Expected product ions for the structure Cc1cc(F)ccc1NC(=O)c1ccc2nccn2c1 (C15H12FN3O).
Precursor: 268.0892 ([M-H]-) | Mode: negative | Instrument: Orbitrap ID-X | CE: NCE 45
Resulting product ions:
41.998(0.03) CNO-; 117.045(1.00) C7H5N2-; 150.035(0.08).
